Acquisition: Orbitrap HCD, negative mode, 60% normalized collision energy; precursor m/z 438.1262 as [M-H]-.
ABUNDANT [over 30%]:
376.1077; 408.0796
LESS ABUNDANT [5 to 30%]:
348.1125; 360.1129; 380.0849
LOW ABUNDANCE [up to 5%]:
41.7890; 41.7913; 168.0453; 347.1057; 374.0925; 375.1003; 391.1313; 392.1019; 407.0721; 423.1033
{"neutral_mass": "439.1354", "precursor_ion": "C26H20N3O2S-", "fragments": "408.0796 C24H14N3O2S-, 380.0849 C23H14N3OS-, 360.1129 C24H14N3O-", "formula": "C26H21N3O2S", "rdbe": "18", "class": "Organoheterocyclic compounds > Azoles > Imidazoles", "groups": "methoxy, benzene ring, pyridine, imidazole", "smiles": "COc1ccc2cc(-c3nc(-c4ccc([S+](C)[O-])cc4)[nH]c3-c3ccncc3)ccc2c1"}
